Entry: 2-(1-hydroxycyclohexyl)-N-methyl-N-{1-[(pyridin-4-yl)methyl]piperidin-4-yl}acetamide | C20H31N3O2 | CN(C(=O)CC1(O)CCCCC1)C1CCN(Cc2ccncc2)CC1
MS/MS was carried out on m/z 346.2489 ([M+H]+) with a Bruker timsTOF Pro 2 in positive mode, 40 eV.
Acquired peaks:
ProductMz | Abundance | label
----- | ----- | -----
92.0498 | 84 | C6H6N+
95.0858 | 48 | C7H11+
121.0763 | 61 | C7H9N2+
147.0985 | 62 | 
173.1079 | 22 | C11H13N2+
175.1234 | 1000 | C11H15N2+
206.1659 | 52 | C12H20N3+
328.2385 | 26 | C20H30N3O+
